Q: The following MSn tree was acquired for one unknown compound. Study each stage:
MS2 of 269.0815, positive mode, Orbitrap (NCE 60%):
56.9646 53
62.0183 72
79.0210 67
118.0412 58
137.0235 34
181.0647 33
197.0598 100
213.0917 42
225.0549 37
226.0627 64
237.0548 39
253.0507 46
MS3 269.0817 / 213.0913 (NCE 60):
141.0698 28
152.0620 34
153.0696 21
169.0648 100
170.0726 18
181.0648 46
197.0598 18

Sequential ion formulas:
C16H13O4+, minus C2O2 gives C14H13O2+
Precursor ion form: [M+H-H2O]+. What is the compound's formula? C16H14O5. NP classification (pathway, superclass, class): Shikimates and Phenylpropanoids / Flavonoids / Flavanones. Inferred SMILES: C1C(=O)c2c(O)cc(O)cc2OC1c1ccc(OC)cc1. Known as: Isosakuranetin. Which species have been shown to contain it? Chromolaena odorata, Artemisia campestris, Populus tremuloides, among others.
